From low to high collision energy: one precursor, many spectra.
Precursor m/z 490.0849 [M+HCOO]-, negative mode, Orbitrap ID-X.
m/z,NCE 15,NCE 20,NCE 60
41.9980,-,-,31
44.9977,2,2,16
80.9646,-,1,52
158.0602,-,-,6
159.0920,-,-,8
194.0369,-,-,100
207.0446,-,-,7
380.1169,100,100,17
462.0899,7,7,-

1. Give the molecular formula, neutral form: C21H20ClN3O4S
2. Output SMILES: c1ccc2c(CCNC(=O)c3ccc(N4C(=O)C(C)CS4(=O)=O)cc3Cl)c[nH]c2c1
